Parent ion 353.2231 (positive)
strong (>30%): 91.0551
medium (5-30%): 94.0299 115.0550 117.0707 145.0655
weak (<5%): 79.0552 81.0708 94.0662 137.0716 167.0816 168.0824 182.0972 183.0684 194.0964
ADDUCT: [M+H]+
NEUTRAL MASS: 352.2151
FORMULA: C22H28N2O2
SMILES: CC(Cc1ccccc1)n1cccc1C(=O)N1CCOCC12CCCC2
INSTRUMENT: Bruker timsTOF Pro 2
COLLISION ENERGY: 60 eV
CCS: 179.7
